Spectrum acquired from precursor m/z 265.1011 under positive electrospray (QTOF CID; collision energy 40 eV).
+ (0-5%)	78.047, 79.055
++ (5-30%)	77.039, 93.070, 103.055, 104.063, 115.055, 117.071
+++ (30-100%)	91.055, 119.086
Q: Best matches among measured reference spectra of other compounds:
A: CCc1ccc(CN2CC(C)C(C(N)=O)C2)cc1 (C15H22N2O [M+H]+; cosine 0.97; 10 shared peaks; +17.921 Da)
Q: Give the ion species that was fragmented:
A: [M+H]+
Q: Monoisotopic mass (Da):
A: 264.0932
Q: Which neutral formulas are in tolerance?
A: C13H16N2O2S (+2.2 ppm), C9H16N2O7 (-7.3 ppm), C5H12F4N6O2 (-7.4 ppm), C15H17ClO2 (+8.0 ppm), C5H15ClF2N6O2 (+9.5 ppm); 24 CHNOPSFCl formulas within 10 ppm
Q: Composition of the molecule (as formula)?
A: C13H16N2O2S
Q: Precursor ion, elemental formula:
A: C13H17N2O2S+
Q: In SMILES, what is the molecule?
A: Cc1cc(C)c(S(=O)(=O)n2ccc(C)n2)c(C)c1
